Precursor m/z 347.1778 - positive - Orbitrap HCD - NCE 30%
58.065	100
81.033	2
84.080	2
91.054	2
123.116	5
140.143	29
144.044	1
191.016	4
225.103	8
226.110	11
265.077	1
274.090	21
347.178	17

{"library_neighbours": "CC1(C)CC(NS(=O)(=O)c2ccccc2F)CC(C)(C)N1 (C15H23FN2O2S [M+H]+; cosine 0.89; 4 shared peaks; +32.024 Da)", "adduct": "[M+H]+", "candidate_formulas": "C14H26F4N2OS (+0.9 ppm), C19H26N2O2S (-2.8 ppm), C10H28FN6O2PS (-3.1 ppm), C19H23F5 (-4.2 ppm), C17H25F3N2S (+4.2 ppm); 31 CHNOPSFCl formulas within 5 ppm", "formula": "C19H26N2O2S", "fragments": "274.090 C15H16NO2S+; 140.143 C9H18N+; 58.065 C3H8N+", "smiles": "CC1(C)CC(NS(=O)(=O)c2cccc3ccccc23)CC(C)(C)N1", "name": "N-(2,2,6,6-tetramethylpiperidin-4-yl)naphthalene-1-sulfonamide"}
